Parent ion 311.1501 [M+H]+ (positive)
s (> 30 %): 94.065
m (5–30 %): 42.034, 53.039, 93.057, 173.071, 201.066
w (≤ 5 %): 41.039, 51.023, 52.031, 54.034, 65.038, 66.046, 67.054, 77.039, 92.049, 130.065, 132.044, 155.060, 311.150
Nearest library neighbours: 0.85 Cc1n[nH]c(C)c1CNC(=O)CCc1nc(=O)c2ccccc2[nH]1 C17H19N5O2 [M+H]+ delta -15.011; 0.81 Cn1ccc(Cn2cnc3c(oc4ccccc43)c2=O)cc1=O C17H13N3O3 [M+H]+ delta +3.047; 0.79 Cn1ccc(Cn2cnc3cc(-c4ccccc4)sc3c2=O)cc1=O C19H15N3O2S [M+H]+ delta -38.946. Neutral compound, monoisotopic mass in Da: 310.1430. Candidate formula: C17H18N4O2. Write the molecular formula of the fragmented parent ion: C17H19N4O2+. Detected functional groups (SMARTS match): amide, benzene ring, pyrimidine. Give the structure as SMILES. Cn1cccc1CNC(=O)CCc1nc(=O)c2ccccc2[nH]1. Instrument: Orbitrap ID-X, MSn scans merged into one pseudo-MS2. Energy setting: NCE 15/20/40/60 merged.
